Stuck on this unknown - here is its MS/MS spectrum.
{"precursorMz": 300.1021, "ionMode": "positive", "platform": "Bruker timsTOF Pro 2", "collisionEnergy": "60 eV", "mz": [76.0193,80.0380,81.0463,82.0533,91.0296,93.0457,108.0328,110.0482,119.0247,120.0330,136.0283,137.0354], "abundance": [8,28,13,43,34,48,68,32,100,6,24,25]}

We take [M+H]+, so the intact neutral weighs 300.1021 - 1.0073 = 299.0948 Da.
41 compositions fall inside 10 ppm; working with C12H17N3O4S (+2.8 ppm; RDBE 6).
The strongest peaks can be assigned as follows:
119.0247 C6H3N2O+, loss of C6H15NO3S
108.0328 C5H4N2O+, loss of C7H14NO3S
93.0457 C5H5N2+, loss of C7H13NO4S
91.0296 C5H3N2+, loss of C7H15NO4S
82.0533 C4H6N2+, loss of C8H12NO4S
These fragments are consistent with 1-(6-methanesulfonylpyridin-3-yl)-3-[(oxolan-2-yl)methyl]urea, C12H17N3O4S (CS(=O)(=O)c1ccc(NC(=O)NCC2CCCO2)cn1).
